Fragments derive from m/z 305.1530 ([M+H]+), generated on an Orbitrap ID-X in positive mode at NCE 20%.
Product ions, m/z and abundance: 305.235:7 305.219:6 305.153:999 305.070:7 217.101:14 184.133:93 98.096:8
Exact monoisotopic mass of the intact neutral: 304.1457. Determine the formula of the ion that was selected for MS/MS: C13H25N2O4S+. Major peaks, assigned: 184.133 C10H18NO2+. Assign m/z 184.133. C10H18NO2+. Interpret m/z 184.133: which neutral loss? C3H7NO2S. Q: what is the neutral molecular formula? C13H24N2O4S. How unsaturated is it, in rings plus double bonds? 3. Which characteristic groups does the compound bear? tertiary amine; sulfonamide; piperidine. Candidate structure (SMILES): O=S(=O)(NC1CCCN(CC2COCCO2)C1)C1CC1.
